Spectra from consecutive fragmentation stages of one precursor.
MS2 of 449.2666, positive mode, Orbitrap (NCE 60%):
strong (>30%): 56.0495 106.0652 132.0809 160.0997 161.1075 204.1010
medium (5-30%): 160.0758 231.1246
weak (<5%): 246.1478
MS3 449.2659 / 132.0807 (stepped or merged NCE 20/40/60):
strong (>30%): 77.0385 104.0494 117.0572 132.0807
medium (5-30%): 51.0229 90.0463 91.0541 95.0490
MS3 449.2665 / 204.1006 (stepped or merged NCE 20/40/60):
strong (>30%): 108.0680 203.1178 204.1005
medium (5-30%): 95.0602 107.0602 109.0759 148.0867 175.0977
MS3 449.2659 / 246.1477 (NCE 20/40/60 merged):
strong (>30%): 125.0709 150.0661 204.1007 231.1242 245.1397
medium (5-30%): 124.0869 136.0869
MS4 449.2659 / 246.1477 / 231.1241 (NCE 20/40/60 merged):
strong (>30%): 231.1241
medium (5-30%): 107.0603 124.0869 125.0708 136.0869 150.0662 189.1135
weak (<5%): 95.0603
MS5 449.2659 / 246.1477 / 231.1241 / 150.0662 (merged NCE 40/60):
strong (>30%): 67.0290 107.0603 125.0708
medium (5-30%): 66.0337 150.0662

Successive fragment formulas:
C25H33N6O2+, minus C16H23N5O2 gives C9H10N+
C25H33N6O2+, minus C15H21N2O gives C10H12N4O+
{"adduct": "[M+H]+", "formula": "C25H32N6O2", "smiles": "Cc1cc(C)nc(-n2nc(C(C)(C)C)cc2OCC(=O)N2CCN(c3ccccc3)CC2)n1"}
